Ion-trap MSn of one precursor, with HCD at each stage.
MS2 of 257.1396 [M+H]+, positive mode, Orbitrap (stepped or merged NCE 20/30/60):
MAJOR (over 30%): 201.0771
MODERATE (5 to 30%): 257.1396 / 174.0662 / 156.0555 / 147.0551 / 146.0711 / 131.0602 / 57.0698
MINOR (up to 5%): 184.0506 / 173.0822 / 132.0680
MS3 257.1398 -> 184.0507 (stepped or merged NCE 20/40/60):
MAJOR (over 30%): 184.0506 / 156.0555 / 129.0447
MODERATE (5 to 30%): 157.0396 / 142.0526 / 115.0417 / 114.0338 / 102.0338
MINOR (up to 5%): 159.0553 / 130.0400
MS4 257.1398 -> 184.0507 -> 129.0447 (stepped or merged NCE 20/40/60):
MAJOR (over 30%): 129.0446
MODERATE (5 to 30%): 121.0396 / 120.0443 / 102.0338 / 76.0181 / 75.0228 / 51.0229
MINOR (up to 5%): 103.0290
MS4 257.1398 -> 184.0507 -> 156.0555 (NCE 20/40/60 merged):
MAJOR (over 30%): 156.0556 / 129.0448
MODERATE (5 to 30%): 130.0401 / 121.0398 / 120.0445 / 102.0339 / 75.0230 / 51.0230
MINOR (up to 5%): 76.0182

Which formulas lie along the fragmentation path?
C14H17N4O+ -(C4H11N)-> C10H6N3O+ -(C2HNO)-> C8H5N2+
C14H17N4O+ -(C4H11N)-> C10H6N3O+ -(CO)-> C9H6N3+
{"formula": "C14H16N4O", "smiles": "CC(C)(C)n1cc(-c2cccc3[nH]c(=O)[nH]c23)cn1"}
